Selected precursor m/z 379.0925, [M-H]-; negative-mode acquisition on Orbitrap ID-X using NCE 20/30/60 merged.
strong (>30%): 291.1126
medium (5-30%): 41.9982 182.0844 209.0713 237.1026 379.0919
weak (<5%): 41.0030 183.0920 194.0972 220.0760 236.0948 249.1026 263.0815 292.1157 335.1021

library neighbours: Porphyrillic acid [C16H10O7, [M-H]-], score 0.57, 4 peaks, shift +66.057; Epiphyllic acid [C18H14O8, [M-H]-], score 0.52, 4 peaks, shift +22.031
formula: C20H16N2O6
precursor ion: C20H15N2O6-
fragments: 291.1126 C18H15N2O2-; 237.1026 C15H13N2O-; 209.0713 C13H9N2O-; 182.0844 C12H10N2-; 41.9982 CNO-
diagnostic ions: 41.9982 = cyanate
class: Biphenyls and derivatives
smiles: O=C(O)C=CC(=O)Nc1ccc(-c2ccc(NC(=O)C=CC(=O)O)cc2)cc1
